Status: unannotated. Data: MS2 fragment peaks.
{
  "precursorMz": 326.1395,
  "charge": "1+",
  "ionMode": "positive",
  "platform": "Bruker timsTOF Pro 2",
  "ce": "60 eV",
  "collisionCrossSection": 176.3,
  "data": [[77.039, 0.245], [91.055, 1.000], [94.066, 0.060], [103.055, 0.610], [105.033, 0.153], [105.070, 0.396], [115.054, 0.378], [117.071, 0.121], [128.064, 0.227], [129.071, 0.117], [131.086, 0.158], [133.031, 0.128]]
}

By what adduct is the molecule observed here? [M+H]+. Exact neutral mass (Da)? 325.1314. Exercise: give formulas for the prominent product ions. 115.054 C9H7+; 105.070 C8H9+; 103.055 C8H7+; 91.055 C7H7+; 77.039 C6H5+. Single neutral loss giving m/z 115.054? C10H13NO4. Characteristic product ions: 105.033 = benzoyl, 77.039 = phenyl. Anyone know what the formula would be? C19H19NO4. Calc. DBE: 11. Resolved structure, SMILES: O1CCC(C(=O)Nc2cccc(C(=O)O)c2)(c2ccccc2)CC1.
